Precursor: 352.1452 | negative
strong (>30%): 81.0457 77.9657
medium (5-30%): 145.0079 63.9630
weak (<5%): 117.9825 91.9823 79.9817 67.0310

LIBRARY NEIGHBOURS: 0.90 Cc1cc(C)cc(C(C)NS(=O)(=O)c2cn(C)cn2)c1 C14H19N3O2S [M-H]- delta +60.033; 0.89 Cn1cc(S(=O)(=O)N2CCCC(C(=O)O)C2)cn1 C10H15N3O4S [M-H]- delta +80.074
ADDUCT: [M-H]-
FORMULA: C15H23N5O3S
PRECURSOR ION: C15H22N5O3S-
FRAGMENTS: 145.0079 C4H5N2O2S-, 81.0457 C4H5N2-, 77.9657 NO2S-
SMILES: Cc1nn(C)c(C)c1C1OCCC1CNS(=O)(=O)c1cnn(C)c1
INSTRUMENT: Bruker timsTOF Pro 2
COLLISION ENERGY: 60 eV
CCS: 185.6
